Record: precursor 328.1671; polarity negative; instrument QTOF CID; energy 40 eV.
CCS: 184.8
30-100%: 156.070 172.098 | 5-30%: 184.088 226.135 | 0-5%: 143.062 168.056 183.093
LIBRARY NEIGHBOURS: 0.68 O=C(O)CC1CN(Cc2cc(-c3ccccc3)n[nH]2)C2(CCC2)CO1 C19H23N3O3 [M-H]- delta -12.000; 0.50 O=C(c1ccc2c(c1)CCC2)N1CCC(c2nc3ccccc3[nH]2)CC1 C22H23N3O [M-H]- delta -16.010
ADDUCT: [M-H]-
FORMULA: C18H23N3O3
RDBE: 9
SMILES: CC1(C)CN(Cc2cc(-c3ccccc3)n[nH]2)CC(CC(=O)O)O1
